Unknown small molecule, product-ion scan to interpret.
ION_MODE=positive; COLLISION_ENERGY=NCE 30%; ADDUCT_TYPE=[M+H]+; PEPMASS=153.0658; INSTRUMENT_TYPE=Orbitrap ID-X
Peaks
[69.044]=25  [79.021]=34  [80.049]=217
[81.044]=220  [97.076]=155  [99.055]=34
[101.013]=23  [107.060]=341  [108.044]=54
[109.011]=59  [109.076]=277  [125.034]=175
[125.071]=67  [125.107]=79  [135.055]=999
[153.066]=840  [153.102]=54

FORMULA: C7H8N2O2
SMILES: O=C(O)c1cnn2c1CCC2
